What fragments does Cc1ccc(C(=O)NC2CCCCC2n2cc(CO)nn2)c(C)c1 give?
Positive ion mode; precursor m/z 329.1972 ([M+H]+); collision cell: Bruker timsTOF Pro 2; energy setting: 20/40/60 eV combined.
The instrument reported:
>30%	105.0700 133.0651
5-30%	77.0382 79.0538 103.0543
<5%	255.1860
CCS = 182.3
